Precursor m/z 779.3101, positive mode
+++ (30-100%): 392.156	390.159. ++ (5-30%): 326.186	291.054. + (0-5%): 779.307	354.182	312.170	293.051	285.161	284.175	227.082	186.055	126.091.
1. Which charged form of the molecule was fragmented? [2M+H]+
2. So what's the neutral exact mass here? 389.1506
3. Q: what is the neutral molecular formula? C20H24ClN3O3
4. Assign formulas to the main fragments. 326.186 C19H24N3O2+; 291.054 C14H12ClN2O3+
5. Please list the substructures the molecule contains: amide; benzene ring; aryl chloride
6. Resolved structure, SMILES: Clc1onc(C)c1CCC(=O)Nc1ccc(C(=O)N2CCCCCC2)cc1
7. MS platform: Bruker timsTOF Pro 2
8. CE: 20/40/60 eV combined
9. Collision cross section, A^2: 267.3
